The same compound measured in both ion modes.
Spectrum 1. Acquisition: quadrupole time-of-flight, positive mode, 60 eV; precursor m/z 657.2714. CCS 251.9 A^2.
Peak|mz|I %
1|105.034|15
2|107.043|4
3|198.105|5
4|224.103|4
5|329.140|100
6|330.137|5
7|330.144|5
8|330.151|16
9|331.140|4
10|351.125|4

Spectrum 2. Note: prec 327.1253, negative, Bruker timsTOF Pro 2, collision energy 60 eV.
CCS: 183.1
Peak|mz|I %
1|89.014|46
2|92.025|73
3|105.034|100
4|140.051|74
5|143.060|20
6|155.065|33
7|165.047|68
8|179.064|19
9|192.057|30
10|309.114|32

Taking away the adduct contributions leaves 328.1321 from 657.2714 as [2M+H]+; 328.1326 from 327.1253 as [M-H]-.
Proposed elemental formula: C20H16N4O
Which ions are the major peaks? from the [2M+H]+ precursor, 329.140 C20H17N4O+; 105.034 C7H5O+
Annotated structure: Cc1ccc(-c2nc3ncccn3c2NC(=O)c2ccccc2)cc1
Substance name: N-[2-(4-methylphenyl)imidazo[1,2-a]pyrimidin-3-yl]benzamide
